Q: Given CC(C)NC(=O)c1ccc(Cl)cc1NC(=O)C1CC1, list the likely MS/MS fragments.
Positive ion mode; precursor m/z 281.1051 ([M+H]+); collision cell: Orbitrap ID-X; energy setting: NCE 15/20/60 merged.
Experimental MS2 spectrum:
Abundant (over 30%):
60.0806 / 69.0333 / 222.0319
Less abundant (5 to 30%):
41.0386 / 154.0053 / 179.9847
Low abundance (up to 5%):
123.9948 / 126.0104 / 141.0572 / 149.0153 / 176.0263 / 204.0213
